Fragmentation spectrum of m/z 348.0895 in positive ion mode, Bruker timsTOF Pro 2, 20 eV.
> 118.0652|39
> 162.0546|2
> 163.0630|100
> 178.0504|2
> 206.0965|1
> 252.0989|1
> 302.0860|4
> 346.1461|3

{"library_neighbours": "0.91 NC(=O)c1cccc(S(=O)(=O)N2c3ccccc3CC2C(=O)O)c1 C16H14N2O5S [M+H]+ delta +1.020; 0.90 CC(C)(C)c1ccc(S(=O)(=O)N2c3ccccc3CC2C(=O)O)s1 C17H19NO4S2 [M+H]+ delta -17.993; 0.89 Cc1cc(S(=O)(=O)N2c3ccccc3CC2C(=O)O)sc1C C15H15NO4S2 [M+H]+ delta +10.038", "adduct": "[M+H]+", "candidate_formulas": "C17H17NO5S (-1.5 ppm), C14H15F2NO7 (+1.6 ppm), C10H14FN7O4S (+2.9 ppm); 85 CHNOPSFCl formulas within 10 ppm", "formula": "C17H17NO5S", "smiles": "COCc1ccc(S(=O)(=O)N2c3ccccc3CC2C(=O)O)cc1"}
